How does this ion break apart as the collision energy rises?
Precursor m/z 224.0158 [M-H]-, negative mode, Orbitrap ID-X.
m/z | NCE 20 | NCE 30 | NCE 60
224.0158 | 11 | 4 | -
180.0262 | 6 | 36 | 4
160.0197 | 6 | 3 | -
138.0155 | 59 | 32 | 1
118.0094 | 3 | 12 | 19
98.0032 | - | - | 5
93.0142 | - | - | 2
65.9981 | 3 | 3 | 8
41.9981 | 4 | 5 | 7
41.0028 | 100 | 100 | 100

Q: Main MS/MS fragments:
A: 180.0262 C9H4F2NO-
Q: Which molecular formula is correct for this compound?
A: C10H5F2NO3
Q: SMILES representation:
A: O=C(O)c1cc(-c2cc(F)ccc2F)no1
